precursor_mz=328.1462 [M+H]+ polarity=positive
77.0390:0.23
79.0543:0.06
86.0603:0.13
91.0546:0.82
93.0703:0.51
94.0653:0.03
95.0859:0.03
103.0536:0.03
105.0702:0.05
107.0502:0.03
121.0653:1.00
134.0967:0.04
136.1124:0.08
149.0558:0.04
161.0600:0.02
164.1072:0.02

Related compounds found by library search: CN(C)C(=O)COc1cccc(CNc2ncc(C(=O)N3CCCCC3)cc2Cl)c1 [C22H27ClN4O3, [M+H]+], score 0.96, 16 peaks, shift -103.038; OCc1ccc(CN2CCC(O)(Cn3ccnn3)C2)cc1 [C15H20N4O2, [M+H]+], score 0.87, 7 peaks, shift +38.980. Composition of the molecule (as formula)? C18H18FN3O2. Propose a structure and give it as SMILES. CN(C)C(=O)COc1cccc(CNc2cccc(F)c2C#N)c1. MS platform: Bruker timsTOF Pro 2. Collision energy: 40 eV. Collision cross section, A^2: 171.8.
